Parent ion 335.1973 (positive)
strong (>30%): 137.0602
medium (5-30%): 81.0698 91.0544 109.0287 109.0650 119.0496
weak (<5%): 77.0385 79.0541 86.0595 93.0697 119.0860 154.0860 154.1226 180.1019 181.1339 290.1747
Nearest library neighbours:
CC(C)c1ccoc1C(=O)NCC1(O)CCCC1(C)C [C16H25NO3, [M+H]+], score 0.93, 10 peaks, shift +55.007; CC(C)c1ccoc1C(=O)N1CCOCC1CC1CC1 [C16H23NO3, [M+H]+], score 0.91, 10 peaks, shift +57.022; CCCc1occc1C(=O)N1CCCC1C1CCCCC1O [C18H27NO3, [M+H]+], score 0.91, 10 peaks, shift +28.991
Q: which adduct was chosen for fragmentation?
[M+H]+
What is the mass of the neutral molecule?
334.1893
What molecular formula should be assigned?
C18H26N2O4
Fragment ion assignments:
137.0602 C8H9O2+; 109.0650 C7H9O+; 91.0544 C7H7+
Annotation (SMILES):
CC(C)c1ccoc1C(=O)N1CCC(C2CCC(C(N)=O)O2)CC1
Assigned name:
(2R,5S)-5-{1-[3-(propan-2-yl)furan-2-carbonyl]piperidin-4-yl}oxolane-2-carboxamide
MS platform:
Bruker timsTOF Pro 2
CE:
40 eV
CCS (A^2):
173.9
